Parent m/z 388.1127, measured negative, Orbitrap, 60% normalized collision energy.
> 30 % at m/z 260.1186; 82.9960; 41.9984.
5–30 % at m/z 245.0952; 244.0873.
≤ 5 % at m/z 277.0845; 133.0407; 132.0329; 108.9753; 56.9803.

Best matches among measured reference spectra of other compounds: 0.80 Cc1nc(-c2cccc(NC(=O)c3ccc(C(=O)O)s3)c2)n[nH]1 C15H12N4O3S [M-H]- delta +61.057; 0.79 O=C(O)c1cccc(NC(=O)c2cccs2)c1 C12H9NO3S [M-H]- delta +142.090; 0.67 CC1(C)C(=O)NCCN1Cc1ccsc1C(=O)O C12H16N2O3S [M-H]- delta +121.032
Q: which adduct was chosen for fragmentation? [M-H]-
Write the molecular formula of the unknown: C22H19N3O2S
Identify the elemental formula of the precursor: C22H18N3O2S-
Annotated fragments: 260.1186 C17H14N3-; 244.0873 C16H10N3-; 108.9753 C5HOS-; 82.9960 C4H3S-; 41.9984 CNO-
Hydrogen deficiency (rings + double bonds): 15
Best-matching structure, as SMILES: CC(C)c1ccc(NC(=O)c2cccs2)c(-c2nc3ccccc3[nH]c2=O)c1
